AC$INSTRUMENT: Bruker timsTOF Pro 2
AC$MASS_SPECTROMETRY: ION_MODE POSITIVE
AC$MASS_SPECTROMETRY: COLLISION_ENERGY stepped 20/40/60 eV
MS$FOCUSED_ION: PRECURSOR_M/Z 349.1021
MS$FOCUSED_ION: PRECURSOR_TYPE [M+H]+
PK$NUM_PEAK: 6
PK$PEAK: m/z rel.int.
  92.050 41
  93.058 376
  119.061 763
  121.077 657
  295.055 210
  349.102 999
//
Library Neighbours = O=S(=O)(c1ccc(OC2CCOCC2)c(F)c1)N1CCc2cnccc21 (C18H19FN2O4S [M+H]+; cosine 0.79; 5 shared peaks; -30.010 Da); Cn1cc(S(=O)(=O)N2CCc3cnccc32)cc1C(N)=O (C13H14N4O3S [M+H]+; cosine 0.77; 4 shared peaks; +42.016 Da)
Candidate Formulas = C10H17N6O6P (+0.3 ppm), C17H17FN2O3S (+1.2 ppm), C17H20ClF3S (+6.3 ppm), C10H18ClN8O2P (-8.8 ppm); 110 CHNOPSFCl formulas within 10 ppm
Formula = C17H17FN2O3S
Smiles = O=S(=O)(c1cc(F)ccc1OCC1CC1)N1CCc2cnccc21
Name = 1-[2-(cyclopropylmethoxy)-5-fluorobenzenesulfonyl]-1H,2H,3H-pyrrolo[3,2-c]pyridine
